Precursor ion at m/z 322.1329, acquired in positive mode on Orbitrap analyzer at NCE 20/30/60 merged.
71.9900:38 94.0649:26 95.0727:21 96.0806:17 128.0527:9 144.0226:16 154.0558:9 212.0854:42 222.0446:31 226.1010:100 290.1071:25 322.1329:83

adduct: [M+H]+
formula: C14H19N5O2S
fragments: 226.1010 C10H16N3OS+; 212.0854 C9H14N3OS+; 94.0649 C6H8N+
